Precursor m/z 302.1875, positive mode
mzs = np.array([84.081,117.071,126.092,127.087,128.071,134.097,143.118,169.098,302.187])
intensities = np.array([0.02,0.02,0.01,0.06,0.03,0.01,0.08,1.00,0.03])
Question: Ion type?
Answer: [M+H]+
Question: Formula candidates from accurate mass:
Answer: C9H25ClFN7O (+3.0 ppm), C17H23N3O2 (+4.0 ppm), C12H24ClN7 (+6.8 ppm), C14H27N3O2S (-7.2 ppm), C14H24F5N (-8.9 ppm); 17 CHNOPSFCl formulas within 10 ppm
Question: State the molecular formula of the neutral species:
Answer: C17H23N3O2
Question: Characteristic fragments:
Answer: 84.081 = tetrahydropyridinium (piperidine type)
Question: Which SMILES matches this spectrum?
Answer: CC(=O)NC1CCCN(C(=O)NC2CC2c2ccccc2)C1
Question: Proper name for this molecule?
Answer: 3-acetamido-N-(2-phenylcyclopropyl)piperidine-1-carboxamide
Question: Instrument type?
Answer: Bruker timsTOF Pro 2
Question: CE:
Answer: 20 eV
